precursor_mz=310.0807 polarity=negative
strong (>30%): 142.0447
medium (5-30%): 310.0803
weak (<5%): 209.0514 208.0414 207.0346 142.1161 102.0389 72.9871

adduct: [M-H]-
neutral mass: 311.0875
candidate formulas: C12H17N5OS2 (+1.7 ppm), C10H22N3O2PS2 (-3.6 ppm), C14H18ClN3OS (+6.6 ppm), C8H14F5N3O4 (-7.9 ppm), C16H19ClFNS (-10.0 ppm); 51 CHNOPSFCl formulas within 10 ppm
formula: C12H17N5OS2
smiles: CCCc1nnc(NC(=O)NCc2nc(C)c(C)s2)s1
instrument: Bruker timsTOF Pro 2
collision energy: 20 eV
ccs: 182.3
